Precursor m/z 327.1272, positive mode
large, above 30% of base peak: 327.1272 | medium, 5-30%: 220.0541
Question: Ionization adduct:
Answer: [M+H]+
Question: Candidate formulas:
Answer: C17H18N4OS (-0.6 ppm), C17H24ClO2P (-1.0 ppm), C12H21F2N2O4P (-2.4 ppm), C14H24F2O2S2 (+4.1 ppm), C12H22O10 (-4.2 ppm); 26 CHNOPSFCl formulas within 5 ppm
Question: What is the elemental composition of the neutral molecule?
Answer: C17H18N4OS
Question: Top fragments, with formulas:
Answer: 220.0541 C10H10N3OS+
Question: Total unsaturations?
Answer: 11
Question: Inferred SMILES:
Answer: c1(C(=O)NCc2ccccc2)sc2nccc(N(C)C)c2c1N
Question: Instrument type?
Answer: Orbitrap ID-X
Question: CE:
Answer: NCE 20%
